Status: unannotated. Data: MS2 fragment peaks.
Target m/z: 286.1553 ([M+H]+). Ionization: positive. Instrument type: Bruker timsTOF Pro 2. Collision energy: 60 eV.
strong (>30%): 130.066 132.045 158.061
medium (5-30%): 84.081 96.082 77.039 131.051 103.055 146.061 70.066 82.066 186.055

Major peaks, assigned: 158.061 C10H8NO+; 146.061 C9H8NO+; 130.066 C9H8N+; 96.082 C6H10N+; 84.081 C5H10N+; 82.066 C5H8N+; 77.039 C6H5+; 70.066 C4H8N+
m/z 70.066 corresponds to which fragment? C4H8N+
Key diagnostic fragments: 84.081 = tetrahydropyridinium (piperidine type), 77.039 = phenyl
Chemical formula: C16H19N3O2
Which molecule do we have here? 1-[2-(3-aminopiperidin-1-yl)-2-oxoethyl]-1,4-dihydroquinolin-4-one
Structure, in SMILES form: NC1CCCN(C(=O)Cn2ccc(=O)c3ccccc32)C1
